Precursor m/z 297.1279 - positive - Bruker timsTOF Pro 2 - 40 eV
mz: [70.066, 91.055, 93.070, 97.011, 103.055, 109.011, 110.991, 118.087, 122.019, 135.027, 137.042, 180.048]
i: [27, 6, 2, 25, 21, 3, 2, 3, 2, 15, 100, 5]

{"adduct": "[M+H]+", "neutral_mass": "296.1195", "formula": "C14H20N2O3S", "fragments": "137.042 C8H9S+; 97.011 C5H5S+; 70.066 C4H8N+", "diagnostic_ions": "70.066 = pyrrolinium (proline/pyrrolidine immonium)", "name": "rac-N-[(3R,4R)-4-methoxyoxolan-3-yl]-2-(thiophen-2-yl)pyrrolidine-1-carboxamide", "smiles": "COC1COCC1NC(=O)N1CCCC1c1cccs1"}
